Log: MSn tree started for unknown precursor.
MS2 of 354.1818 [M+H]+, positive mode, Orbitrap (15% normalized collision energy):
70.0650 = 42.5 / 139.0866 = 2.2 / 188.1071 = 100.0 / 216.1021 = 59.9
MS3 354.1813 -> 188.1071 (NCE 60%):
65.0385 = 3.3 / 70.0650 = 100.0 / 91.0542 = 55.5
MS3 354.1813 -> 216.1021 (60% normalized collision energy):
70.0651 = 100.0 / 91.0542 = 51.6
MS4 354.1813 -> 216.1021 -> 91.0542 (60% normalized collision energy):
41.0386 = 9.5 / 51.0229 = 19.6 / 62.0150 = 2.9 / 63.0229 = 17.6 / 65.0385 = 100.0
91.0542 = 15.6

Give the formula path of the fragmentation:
C20H24N3O3+ -(C8H10N2O2)-> C12H14NO+
C20H24N3O3+ -(C7H10N2O)-> C13H14NO2+ -(C6H7NO2)-> C7H7+
1. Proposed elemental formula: C20H23N3O3
2. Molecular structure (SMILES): COc1ccc(N(C)C(=O)C2CCCN2C(=O)Cc2ccccc2)cn1
